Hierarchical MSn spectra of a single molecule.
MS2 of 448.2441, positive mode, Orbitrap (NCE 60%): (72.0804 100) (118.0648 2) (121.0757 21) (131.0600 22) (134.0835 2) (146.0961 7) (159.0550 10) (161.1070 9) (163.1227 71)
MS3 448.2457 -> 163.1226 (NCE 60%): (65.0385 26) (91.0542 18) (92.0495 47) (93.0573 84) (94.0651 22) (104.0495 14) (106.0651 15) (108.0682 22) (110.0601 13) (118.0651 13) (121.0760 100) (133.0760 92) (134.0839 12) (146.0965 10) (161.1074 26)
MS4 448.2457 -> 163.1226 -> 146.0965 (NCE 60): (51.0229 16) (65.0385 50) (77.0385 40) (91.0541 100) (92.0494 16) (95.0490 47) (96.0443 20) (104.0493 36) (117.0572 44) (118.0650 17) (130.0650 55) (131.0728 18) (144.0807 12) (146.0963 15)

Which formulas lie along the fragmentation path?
C24H30N7O2+ -(C14H15N5O2)-> C10H15N2+ -(H3N)-> C10H12N+
By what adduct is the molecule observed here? [M+H]+. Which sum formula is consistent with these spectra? C24H29N7O2. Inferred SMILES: CCCC(NC(=O)Cc1ccc(-n2cnnn2)cc1)C(=O)Nc1cccc(N2CCCC2)c1.
